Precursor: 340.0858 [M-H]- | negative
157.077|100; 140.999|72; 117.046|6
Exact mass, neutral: 341.0931
Candidate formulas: C18H16ClN3O2 (-0.1 ppm), C15H19NO6S (-0.7 ppm), C16H12FN5O3 (+1.9 ppm), C12H16F4N3O2P (+4.3 ppm); 37 CHNOPSFCl formulas within 5 ppm
Proposed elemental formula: C18H16ClN3O2
In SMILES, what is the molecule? COc1ccc(Cl)cc1NC(=O)Nc1cc(C)nc2ccccc12
Instrument: Orbitrap ID-X
Energy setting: NCE 60
